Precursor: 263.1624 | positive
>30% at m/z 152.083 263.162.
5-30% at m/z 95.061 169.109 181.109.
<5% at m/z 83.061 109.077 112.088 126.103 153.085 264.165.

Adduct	[M+H]+
Formula	C12H18N6O
Fragments	181.109 C8H13N4O+, 169.109 C7H13N4O+, 152.083 C7H10N3O+, 112.088 C5H10N3+, 95.061 C5H7N2+
Rdbe	7
Smiles	n1c(CC)c(NC(=O)NCc2c[nH]nc2C)cn1C
Instrument	Bruker timsTOF Pro 2
Collision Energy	20 eV
Ccs	165.2
